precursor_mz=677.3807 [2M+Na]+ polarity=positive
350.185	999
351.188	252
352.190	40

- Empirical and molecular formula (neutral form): C19H25N3O2
- Which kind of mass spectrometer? Bruker timsTOF Pro 2
- Which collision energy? stepped 20/40/60 eV
- Collision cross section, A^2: 254.1
